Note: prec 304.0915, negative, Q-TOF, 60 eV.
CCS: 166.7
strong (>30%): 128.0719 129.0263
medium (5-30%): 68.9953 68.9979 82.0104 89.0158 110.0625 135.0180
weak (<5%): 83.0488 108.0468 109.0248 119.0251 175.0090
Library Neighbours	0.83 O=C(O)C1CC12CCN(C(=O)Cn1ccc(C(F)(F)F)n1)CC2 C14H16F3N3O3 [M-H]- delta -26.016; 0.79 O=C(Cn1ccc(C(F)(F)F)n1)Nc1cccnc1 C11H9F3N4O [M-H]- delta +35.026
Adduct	[M-H]-
Neutral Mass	305.0987
Formula	C12H14F3N3O3
Fragments	135.0180 C4H2F3N2-; 129.0263 C5H3F2N2-; 128.0719 C6H10NO2-; 119.0251 C6H3N2O-; 83.0488 C5H7O-; 68.9979 C3HO2-; 68.9953 CF3-
Smiles	C1CCC(NC(=O)Cn2ccc(C(F)(F)F)n2)C1C(=O)O
Name	rac-(1R,2S)-2-{2-[3-(trifluoromethyl)-1H-pyrazol-1-yl]acetamido}cyclopentane-1-carboxylic acid
